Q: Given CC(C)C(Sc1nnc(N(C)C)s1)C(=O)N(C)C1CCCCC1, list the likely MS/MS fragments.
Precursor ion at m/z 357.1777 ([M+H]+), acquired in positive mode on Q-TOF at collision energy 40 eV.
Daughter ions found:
<peaks>
71.0613=3
83.0862=28 = C6H11+
88.0222=45
112.1125=2 = C7H14N+
126.1033=4
160.0004=27 = C4H6N3S2+
161.0078=8
162.0164=5 = C4H8N3S2+
168.1140=18
216.0630=100 = C8H14N3S2+
244.0583=29 = C9H14N3OS2+
</peaks>
Ion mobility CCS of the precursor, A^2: 187.0
